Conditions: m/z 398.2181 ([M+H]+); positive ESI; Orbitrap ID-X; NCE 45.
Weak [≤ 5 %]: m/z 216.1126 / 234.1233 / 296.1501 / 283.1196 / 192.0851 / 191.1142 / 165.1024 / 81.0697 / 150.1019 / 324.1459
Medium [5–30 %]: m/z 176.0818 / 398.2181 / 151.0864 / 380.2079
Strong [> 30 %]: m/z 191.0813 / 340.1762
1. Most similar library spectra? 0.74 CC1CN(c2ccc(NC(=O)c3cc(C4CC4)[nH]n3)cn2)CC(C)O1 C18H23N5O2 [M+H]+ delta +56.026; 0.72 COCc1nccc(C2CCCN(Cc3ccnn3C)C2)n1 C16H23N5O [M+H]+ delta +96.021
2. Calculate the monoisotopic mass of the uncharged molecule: 397.2114
3. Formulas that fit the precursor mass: C21H35NO2S2 (-0.2 ppm), C16H28ClN9O (+0.7 ppm), C21H27N5O3 (-1.4 ppm), C14H32N5O6P (+4.5 ppm), C19H26F3N5O (+4.7 ppm); 28 CHNOPSFCl formulas within 5 ppm
4. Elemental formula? C21H27N5O3
5. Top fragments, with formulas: 380.2079 C21H26N5O2+; 340.1762 C18H22N5O2+; 296.1501 C16H18N5O+; 234.1233 C12H16N3O2+; 216.1126 C12H14N3O+; 191.0813 C10H11N2O2+; 176.0818 C9H10N3O+; 151.0864 C8H11N2O+
6. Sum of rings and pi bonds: 11
7. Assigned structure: CC1CN(c2ccc(NC(=O)c3ccc(N4CCOCC4)nc3)cn2)CC(C)O1
